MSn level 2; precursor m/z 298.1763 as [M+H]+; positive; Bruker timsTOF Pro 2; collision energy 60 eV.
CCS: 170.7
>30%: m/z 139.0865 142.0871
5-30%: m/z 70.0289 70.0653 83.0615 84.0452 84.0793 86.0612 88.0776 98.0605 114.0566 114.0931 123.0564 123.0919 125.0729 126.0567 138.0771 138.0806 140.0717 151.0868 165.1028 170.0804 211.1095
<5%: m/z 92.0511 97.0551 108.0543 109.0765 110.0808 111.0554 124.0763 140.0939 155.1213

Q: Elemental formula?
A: C14H23N3O4
Q: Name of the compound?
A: 1-[(2S)-2-methyl-3-oxo-1,4-diazepan-1-yl]-4-(morpholin-4-yl)butane-1,4-dione
Q: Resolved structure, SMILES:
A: CC1C(=O)NCCCN1C(=O)CCC(=O)N1CCOCC1
